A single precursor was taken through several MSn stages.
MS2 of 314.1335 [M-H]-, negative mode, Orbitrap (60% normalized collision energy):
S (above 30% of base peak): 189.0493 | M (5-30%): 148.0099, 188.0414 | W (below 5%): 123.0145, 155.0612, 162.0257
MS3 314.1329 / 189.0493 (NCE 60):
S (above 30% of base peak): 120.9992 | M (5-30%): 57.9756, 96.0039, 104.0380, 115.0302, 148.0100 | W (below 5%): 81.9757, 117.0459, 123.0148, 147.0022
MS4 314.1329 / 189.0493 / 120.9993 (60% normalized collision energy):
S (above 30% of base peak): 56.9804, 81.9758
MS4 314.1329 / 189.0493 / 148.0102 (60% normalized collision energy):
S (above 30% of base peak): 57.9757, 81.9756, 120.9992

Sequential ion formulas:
C17H20N3OS-, minus C7H11NO gives C10H9N2S-, minus C3H5 gives C7H4N2S-
Question: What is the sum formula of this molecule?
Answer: C17H21N3OS
Question: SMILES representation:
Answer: O=C(CCC1CCNC1)Nc1ccc2nc(C3CC3)sc2c1
